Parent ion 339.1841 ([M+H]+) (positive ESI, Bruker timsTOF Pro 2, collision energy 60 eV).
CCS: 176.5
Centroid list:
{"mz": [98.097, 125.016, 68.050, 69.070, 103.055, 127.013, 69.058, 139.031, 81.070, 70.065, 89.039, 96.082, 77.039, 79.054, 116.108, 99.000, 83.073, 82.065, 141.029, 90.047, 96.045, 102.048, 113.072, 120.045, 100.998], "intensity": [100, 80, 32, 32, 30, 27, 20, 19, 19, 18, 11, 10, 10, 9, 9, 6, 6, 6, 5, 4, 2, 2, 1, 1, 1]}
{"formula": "C18H27ClN2O2", "smiles": "CC(O)C1CCN(C(=O)NCC(C)(C)Cc2cccc(Cl)c2)C1", "name": "N-[3-(3-chlorophenyl)-2,2-dimethylpropyl]-3-(1-hydroxyethyl)pyrrolidine-1-carboxamide"}
